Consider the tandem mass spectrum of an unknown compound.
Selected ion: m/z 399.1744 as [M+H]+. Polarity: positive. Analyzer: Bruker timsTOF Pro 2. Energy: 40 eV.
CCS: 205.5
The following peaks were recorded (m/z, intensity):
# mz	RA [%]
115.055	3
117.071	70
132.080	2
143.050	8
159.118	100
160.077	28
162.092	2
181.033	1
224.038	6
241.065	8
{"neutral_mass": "398.1664", "precursor_ion": "C22H27N2O3S+", "fragments": "224.038 C10H10NO3S+; 160.077 C10H10NO+; 159.118 C12H15+; 143.050 C10H7O+; 117.071 C9H9+", "formula": "C22H26N2O3S", "rdbe": "11", "groups": "amide, sulfonamide, benzene ring", "smiles": "CC(C)c1ccc2c(c1)C(NC(=O)c1cc3c(c(S(N)(=O)=O)c1)CCC3)CC2"}
